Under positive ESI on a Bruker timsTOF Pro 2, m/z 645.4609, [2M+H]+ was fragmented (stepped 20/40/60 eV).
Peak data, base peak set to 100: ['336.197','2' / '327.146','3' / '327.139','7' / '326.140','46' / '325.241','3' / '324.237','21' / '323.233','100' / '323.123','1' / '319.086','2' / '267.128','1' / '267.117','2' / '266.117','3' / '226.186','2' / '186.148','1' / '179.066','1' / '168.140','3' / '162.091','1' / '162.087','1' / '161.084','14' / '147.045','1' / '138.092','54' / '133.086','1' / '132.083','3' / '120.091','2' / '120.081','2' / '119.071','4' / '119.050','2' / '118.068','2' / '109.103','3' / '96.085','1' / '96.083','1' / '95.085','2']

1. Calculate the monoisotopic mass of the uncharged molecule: 322.2256
2. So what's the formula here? C18H30N2O3
3. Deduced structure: Cc1noc(C)c1C(C)(C)NC(=O)C(O)C1CCCCCCC1
4. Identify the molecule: 2-cyclooctyl-N-[2-(3,5-dimethyl-1,2-oxazol-4-yl)propan-2-yl]-2-hydroxyacetamide
